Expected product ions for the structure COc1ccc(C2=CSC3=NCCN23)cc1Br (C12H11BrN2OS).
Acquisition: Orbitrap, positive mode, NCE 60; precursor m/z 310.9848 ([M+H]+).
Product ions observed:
  132.0571 (2) = C9H8O+
  149.0058 (3)
  162.0374 (9)
  164.0294 (3) = C9H8OS+
  188.0406 (7) = C10H8N2S+
  189.0120 (4)
  189.0483 (21) = C10H9N2S+
  190.0323 (3)
  204.0356 (4) = C10H8N2OS+
  205.0559 (16)
  217.0433 (100) = C11H9N2OS+
  231.0590 (15) = C12H11N2OS+
  266.9588 (8) = C10H8BrN2S+
  267.9666 (16) = C10H9BrN2S+
  295.9618 (29) = C11H9BrN2OS+
  310.9853 (7) = C12H12BrN2OS+
